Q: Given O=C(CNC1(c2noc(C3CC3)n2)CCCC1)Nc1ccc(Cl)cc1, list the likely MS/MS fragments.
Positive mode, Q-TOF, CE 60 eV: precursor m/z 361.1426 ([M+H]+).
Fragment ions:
(96.0812 100);
(67.0547 30);
(128.0266 14);
(109.0763 10);
(93.0578 9);
(68.0497 6);
(65.0392 5);
(69.0704 4)
